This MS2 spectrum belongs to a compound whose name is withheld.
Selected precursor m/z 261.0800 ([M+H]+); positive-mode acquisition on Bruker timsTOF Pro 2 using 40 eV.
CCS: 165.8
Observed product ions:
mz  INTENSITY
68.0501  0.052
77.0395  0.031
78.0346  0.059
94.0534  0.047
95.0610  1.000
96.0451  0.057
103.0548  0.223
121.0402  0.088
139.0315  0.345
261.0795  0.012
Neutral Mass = 260.0716
Formula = C14H13ClN2O
Groups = amide, benzene ring, pyridine, aryl chloride
Smiles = c1cc(C(C)C(=O)Nc2cccnc2)ccc1Cl
